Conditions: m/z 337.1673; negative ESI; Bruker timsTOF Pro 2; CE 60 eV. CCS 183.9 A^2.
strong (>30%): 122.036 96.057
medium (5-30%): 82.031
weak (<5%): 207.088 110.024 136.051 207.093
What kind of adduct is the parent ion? [M-H]-
Formula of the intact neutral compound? C19H22N4O2
Annotated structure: Cc1cnn(C2CCCc3ccccc32)c1NC(=O)C1CCC(=O)N1
Compound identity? N-[4-methyl-1-(1,2,3,4-tetrahydronaphthalen-1-yl)-1H-pyrazol-5-yl]-5-oxopyrrolidine-2-carboxamide
